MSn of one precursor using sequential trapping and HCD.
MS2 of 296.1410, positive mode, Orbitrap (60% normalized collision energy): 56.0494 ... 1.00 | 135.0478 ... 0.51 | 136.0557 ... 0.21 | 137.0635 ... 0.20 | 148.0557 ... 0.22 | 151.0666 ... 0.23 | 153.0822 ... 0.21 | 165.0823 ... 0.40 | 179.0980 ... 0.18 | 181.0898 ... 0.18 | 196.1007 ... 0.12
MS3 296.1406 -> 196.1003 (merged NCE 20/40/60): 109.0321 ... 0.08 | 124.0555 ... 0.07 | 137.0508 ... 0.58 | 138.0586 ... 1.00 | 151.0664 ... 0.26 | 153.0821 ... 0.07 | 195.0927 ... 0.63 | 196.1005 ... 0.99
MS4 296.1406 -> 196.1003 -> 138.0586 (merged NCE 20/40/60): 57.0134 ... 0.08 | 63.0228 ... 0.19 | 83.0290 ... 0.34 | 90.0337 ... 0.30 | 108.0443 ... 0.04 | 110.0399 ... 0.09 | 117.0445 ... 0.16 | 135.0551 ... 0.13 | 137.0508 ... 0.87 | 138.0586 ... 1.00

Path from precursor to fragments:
C14H19FN3O3+ -(C4H6NO2)-> C10H13FN2O+ -(C3H6O)-> C7H7FN2+
- Which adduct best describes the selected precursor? [M+H]+
- Neutral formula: C14H18FN3O3
- Annotated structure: c1(N2CCOCC2)ccc(N2CC(CN)OC2=O)cc1F
